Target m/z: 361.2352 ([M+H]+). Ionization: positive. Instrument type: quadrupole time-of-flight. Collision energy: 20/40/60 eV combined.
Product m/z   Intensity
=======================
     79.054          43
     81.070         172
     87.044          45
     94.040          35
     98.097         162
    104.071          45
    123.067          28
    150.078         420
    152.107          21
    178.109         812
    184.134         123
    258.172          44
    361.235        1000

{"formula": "C18H28N6O2", "smiles": "CCn1cnc2c(N(C)C3CCC(NC(=O)CCOC)CC3)ncnc21"}
